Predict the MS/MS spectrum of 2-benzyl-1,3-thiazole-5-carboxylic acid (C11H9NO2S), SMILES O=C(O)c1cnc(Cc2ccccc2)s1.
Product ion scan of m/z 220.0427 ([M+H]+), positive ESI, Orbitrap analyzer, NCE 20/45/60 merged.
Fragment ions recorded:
44.9791 29
54.0336 51
58.9947 33
65.0382 20
70.0284 149
86.0056 160 C3H4NS+
86.9896 22
91.0539 265 C7H7+
98.0056 50 C4H4NS+
114.0005 77 C4H4NOS+
141.9956 358 C5H4NO2S+
220.0426 999 C11H10NO2S+
